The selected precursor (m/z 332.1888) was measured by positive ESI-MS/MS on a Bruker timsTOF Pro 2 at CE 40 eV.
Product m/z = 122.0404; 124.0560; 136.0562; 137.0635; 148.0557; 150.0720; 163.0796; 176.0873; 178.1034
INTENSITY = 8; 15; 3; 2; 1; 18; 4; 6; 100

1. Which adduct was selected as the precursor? [M+H]+
2. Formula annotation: C17H22FN5O
3. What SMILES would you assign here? CN(C(=O)CCn1cncn1)C1CCN(c2ccc(F)cc2)CC1
